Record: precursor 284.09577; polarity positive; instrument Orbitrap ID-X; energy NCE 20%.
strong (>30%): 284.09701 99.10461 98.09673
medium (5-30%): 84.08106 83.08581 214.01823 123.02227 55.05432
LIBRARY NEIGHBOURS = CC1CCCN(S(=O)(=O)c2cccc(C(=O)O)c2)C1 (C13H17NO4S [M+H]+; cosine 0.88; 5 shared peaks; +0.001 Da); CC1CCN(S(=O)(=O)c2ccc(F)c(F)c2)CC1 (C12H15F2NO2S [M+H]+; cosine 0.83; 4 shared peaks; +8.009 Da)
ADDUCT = [M+H]+
NEUTRAL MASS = 283.0878
FORMULA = C13H17NO4S
FRAGMENTS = 99.10461 C6H13N+; 98.09673 C6H12N+; 84.08106 C5H10N+
SMILES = CC1CCCN(S(=O)(=O)c2ccc(C(=O)O)cc2)C1
